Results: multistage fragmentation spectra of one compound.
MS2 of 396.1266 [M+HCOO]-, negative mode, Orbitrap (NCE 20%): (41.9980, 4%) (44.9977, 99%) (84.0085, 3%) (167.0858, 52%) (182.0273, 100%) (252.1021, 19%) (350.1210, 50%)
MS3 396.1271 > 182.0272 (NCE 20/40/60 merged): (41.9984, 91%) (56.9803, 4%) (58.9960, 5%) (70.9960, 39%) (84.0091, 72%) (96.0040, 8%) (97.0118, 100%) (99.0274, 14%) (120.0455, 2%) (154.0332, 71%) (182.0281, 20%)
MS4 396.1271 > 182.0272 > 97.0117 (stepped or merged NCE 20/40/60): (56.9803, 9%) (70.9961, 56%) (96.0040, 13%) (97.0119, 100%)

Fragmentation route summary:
C22H22NO4S- -(C14H14O2)-> C8H8NO2S- -(C3H3NO2)-> C5H5S-
1. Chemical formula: C21H21NO2S
2. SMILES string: Cc1ccsc1C(O)CNC(=O)C(c1ccccc1)c1ccccc1
